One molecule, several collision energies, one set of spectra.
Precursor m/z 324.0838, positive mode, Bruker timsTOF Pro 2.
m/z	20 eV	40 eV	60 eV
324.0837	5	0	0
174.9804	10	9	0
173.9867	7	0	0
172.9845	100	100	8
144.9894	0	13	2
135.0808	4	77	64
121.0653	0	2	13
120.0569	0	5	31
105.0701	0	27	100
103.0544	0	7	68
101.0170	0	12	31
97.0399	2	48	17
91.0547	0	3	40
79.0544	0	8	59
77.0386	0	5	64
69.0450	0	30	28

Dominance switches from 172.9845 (C5H5N2OS2+) to 105.0701 (C8H9+) across the collision energy range.
Question: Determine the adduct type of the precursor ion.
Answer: [M+H]+
Question: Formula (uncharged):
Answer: C14H17N3O2S2
Question: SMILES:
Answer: COc1ccc(CCNC(=O)CSc2nnc(C)s2)cc1
